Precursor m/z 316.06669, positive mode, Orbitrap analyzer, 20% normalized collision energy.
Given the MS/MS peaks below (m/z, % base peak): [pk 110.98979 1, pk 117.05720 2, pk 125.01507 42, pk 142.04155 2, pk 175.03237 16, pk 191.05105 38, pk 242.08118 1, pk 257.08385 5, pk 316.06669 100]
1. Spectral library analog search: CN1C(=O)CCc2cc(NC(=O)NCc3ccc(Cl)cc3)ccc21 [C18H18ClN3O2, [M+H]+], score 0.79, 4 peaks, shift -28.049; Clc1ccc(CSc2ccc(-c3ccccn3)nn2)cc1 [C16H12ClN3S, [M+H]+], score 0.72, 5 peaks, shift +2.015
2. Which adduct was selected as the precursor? [M+H]+
3. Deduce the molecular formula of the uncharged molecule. C16H14ClN3S
4. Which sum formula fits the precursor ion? C16H15ClN3S+
5. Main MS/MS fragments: 191.05105 C9H9N3S+, 175.03237 C9H7N2S+, 125.01507 C7H6Cl+
6. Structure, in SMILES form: Nn1cc(-c2ccccc2)nc1SCc1ccccc1Cl
